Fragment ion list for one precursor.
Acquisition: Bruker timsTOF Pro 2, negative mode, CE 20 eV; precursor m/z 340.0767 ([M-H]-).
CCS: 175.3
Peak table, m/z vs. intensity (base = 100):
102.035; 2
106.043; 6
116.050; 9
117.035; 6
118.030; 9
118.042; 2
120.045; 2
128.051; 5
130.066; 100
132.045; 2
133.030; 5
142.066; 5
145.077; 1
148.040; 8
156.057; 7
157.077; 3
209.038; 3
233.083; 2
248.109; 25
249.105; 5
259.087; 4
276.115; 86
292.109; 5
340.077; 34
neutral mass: 341.0834
precursor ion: C17H14N3O3S-
fragments: 130.066 C9H8N-; 128.051 C9H6N-; 118.030 C7H4NO-; 117.035 C8H5O-; 116.050 C8H6N-
formula: C17H15N3O3S
rdbe: 12
groups: nitrile; sulfonamide; benzene ring
smiles: CC(NS(=O)(=O)Cc1noc2ccccc12)c1ccc(C#N)cc1
